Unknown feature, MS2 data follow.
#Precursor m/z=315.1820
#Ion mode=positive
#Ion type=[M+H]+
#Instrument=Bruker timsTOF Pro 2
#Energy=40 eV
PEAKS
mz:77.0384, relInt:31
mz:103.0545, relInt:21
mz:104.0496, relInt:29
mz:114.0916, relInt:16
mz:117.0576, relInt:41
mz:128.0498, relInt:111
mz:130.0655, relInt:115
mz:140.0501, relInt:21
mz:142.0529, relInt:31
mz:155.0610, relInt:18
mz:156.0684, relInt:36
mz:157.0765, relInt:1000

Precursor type [M+H]+; M(neutral) = 315.1820 - 1.0073 = 314.1747 Da.
Candidates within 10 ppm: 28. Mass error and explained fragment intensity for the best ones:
C8H24FN8O2P +1.1 ppm, 90%
C17H22N4O2 +1.4 ppm, 100%
C10H19FN10O +6.3 ppm, 22%
C13H18N10 +10.0 ppm, 99%
Both C17H22N4O2 and C13H18N10 account for the product ions equally. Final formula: C17H22N4O2 (+1.4 ppm, RDBE 9).
Main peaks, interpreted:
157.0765 C10H9N2+, loss of C7H14N2O2
156.0684 C10H8N2+, loss of C7H15N2O2
142.0529 C9H6N2+, loss of C8H17N2O2
128.0498 C9H6N+, loss of C8H17N3O2
117.0576 C8H7N+, loss of C9H16N3O2
Structural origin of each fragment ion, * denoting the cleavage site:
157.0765 *Cc1cnn(-c2ccccc2)c1
156.0684 *Cc1cnn(-c2ccccc2)c1
142.0529 *c1cnn(-c2ccccc2)c1
In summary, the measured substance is COCC1(C(N)=O)CCCN1Cc1cnn(-c2ccccc2)c1, of composition C17H22N4O2.
